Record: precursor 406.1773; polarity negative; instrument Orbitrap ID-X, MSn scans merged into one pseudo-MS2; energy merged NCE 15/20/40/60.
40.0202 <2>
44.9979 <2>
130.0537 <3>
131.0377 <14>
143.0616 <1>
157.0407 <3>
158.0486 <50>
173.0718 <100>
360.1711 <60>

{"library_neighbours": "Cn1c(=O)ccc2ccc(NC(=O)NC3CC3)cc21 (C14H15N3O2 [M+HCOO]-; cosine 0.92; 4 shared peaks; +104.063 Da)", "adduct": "[M+HCOO]-", "formula": "C22H23N3O2", "fragments": "360.1711 C22H22N3O2-; 173.0718 C10H9N2O-; 158.0486 C9H6N2O-", "smiles": "Cn1c(=O)ccc2ccc(NC(=O)NC3(C)CCCc4ccccc43)cc21"}
